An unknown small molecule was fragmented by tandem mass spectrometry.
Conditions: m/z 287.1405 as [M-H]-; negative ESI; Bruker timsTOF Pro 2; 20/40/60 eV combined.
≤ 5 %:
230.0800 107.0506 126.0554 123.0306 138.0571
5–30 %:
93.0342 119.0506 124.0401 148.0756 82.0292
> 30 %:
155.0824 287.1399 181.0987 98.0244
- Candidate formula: C16H20N2O3
- Assigned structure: CCN1CC(C(=O)NC2COc3ccccc3C2)CC1=O
